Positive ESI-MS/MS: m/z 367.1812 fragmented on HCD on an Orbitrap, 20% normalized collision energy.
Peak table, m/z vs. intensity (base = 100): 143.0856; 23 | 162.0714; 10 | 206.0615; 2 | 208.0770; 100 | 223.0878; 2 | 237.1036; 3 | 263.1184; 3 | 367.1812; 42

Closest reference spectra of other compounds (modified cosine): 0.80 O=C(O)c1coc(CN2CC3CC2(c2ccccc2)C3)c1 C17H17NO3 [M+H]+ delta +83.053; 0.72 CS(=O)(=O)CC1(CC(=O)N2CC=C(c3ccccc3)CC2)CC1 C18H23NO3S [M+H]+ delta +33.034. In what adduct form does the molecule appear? [M+H-H2O]+. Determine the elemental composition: C22H25FN2O3. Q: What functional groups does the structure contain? amide; alcohol; aniline nitrogen; benzene ring; morpholine; aryl fluoride. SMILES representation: O=C(NCC1(C(O)c2ccccc2)CC1)c1cc(F)ccc1N1CCOCC1.
